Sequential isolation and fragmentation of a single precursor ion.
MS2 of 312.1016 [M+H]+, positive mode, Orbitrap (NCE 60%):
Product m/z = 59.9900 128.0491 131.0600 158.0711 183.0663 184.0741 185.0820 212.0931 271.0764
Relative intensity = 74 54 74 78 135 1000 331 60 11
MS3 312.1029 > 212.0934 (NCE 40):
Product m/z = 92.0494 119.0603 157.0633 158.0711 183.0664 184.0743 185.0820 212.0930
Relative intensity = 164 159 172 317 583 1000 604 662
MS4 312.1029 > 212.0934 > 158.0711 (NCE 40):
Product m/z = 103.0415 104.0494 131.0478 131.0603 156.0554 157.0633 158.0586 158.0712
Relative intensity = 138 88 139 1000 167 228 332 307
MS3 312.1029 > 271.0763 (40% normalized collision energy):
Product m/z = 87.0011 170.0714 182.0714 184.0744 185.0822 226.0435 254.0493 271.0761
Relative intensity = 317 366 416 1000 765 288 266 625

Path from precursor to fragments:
C14H14N7S+ -(C2H3N)-> C12H11N6S+
{"formula": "C14H13N7S", "name": "4-(6-methyl-7H-[1,2,4]triazolo[3,4-b][1,3,4]thiadiazin-3-yl)-1-phenyl-1H-pyrazol-5-ylamine", "smiles": "CC1=Nn2c(nnc2-c2cnn(-c3ccccc3)c2N)SC1"}
